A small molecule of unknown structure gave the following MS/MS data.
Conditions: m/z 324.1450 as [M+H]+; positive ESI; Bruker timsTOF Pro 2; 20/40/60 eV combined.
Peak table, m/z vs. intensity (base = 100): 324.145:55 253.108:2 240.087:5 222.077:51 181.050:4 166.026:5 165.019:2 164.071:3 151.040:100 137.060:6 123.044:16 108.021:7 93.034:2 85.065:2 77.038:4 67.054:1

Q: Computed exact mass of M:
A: 323.1369
Q: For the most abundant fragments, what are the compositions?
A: 222.077 C11H12NO4+; 151.040 C8H7O3+; 123.044 C7H7O2+
Q: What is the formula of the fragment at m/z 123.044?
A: C7H7O2+
Q: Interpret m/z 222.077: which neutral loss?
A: C5H10O2
Q: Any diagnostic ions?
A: 77.038 = phenyl
Q: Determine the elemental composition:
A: C16H21NO6
Q: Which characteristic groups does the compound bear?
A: ester, amide, methoxy, benzene ring
Q: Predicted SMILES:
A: CNC(=O)COc1ccc(C(=O)OCC2(C)COC2)cc1OC
